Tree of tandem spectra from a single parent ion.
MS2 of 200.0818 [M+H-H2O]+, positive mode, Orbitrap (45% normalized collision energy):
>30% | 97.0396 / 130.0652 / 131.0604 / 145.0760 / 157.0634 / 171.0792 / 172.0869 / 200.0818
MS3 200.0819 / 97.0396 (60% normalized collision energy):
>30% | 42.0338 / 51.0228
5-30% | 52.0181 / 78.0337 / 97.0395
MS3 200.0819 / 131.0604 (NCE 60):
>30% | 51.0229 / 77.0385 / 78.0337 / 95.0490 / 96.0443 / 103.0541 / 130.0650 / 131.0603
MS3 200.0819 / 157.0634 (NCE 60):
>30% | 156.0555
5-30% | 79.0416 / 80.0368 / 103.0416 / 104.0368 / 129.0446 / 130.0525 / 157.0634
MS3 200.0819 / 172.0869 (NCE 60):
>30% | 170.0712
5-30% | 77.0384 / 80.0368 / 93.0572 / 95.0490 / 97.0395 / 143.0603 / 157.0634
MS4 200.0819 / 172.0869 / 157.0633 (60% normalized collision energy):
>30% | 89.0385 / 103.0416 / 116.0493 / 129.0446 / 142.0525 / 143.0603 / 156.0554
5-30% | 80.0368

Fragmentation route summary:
C11H10N3O+, minus C2H3O gives C9H7N3+
C11H10N3O+, minus CO gives C10H10N3+, minus CH3 gives C9H7N3+
Formula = C11H11N3O2
Smiles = Cc1cc(C(=O)O)c(C)n1-c1ncccn1
